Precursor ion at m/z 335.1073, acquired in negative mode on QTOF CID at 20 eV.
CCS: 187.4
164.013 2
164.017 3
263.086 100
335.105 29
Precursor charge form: [M-H]-
Suggest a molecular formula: C16H20N2O4S
Precursor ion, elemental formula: C16H19N2O4S-
Structure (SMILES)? CC(C)CN(CCC(=O)O)C(=O)c1ccc2c(c1)NC(=O)CS2
Name: 3-[N-(2-methylpropyl)-1-(3-oxo-3,4-dihydro-2H-1,4-benzothiazin-6-yl)formamido]propanoic acid
